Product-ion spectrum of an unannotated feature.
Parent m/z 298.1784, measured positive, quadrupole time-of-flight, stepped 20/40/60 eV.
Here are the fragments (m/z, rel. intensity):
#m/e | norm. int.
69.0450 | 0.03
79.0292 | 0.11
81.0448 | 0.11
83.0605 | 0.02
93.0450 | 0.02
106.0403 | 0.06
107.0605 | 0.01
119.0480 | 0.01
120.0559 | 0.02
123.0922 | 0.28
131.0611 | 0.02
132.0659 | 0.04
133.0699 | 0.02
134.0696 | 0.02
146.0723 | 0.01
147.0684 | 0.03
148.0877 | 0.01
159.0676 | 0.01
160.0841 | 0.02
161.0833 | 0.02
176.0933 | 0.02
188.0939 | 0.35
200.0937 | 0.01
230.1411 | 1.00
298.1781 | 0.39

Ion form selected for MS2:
[M+H]+
Write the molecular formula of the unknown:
C15H19N7
Structure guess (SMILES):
Cc1ccn(-c2ccc(NCC(C)Cn3cccn3)nn2)n1
Library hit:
6-(3-methyl-1H-pyrazol-1-yl)-N-[2-methyl-3-(1H-pyrazol-1-yl)propyl]pyridazin-3-amine
